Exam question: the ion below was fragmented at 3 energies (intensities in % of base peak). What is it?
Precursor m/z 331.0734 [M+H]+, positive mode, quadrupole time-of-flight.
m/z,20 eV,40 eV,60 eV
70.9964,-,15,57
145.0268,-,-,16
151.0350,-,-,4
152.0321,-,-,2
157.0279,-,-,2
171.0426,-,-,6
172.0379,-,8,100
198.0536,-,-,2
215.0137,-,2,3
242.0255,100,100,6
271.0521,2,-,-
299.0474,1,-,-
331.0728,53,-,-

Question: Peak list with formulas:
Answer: 242.0255 C11H7F3NS+, 145.0268 C7H4F3+
Question: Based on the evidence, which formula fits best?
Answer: C14H13F3N2O2S
Question: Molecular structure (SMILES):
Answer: COCC(=O)NCc1csc(-c2ccc(C(F)(F)F)cc2)n1
